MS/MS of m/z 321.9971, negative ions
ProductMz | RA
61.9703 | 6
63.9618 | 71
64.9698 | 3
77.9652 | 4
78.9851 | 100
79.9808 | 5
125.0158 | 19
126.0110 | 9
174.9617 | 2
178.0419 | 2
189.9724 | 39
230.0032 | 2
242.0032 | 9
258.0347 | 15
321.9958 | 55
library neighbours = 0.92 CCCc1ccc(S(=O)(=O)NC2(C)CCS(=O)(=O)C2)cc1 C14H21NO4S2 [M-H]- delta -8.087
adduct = [M-H]-
candidate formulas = C6H15Cl2N5O2S2 (-0.1 ppm), C15H8F3NS2 (-2.0 ppm), C10H3F2N7O2S (+2.1 ppm), C11H14ClNO4S2 (-2.8 ppm); 40 CHNOPSFCl formulas within 5 ppm
formula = C11H14ClNO4S2
fragments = 258.0347 C11H13ClNO2S-; 242.0032 C10H9ClNO2S-; 189.9724 C6H5ClNO2S-; 78.9851 CH3O2S-; 63.9618 O2S-
groups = sulfone, sulfonamide, benzene ring, aryl chloride
smiles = CC1(NS(=O)(=O)c2ccc(Cl)cc2)CCS(=O)(=O)C1
instrument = Orbitrap ID-X, MSn scans merged into one pseudo-MS2
collision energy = stepped or merged NCE 20/30/40/60
